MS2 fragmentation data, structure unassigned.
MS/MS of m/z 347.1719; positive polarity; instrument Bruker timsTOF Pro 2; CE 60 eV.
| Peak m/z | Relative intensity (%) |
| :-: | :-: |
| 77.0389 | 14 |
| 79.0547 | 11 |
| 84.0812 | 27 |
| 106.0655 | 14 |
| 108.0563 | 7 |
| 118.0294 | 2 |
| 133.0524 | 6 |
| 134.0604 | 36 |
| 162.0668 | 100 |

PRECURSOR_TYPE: [M+H]+
Which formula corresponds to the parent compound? C17H22N4O4
Suggested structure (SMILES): C1CCCC1(NC(=O)Cc1c(C)[nH]c2ccnn2c1=O)C(=O)OCC
Q: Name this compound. ethyl 1-(2-{5-methyl-7-oxo-4H,7H-pyrazolo[1,5-a]pyrimidin-6-yl}acetamido)cyclopentane-1-carboxylate
